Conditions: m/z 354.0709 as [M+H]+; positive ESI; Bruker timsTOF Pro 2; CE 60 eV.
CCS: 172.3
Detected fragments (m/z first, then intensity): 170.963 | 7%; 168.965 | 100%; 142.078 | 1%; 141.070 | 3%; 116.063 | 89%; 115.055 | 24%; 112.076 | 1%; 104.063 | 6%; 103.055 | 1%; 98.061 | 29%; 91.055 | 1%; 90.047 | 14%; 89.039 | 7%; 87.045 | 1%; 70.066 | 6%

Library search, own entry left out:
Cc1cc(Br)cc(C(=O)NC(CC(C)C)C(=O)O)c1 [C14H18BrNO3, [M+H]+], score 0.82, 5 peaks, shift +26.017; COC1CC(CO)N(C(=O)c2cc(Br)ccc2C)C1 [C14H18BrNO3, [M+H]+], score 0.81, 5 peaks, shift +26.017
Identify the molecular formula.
C16H20BrNO3
Precursor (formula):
C16H21BrNO3+
Write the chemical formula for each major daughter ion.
168.965 C7H6Br+; 116.063 C9H8+; 98.061 C5H8NO+
Peaks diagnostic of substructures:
70.066 = pyrrolinium (proline/pyrrolidine immonium)
Connectivity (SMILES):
O=C(O)C1CCN(C(=O)CCCCc2ccc(Br)cc2)C1
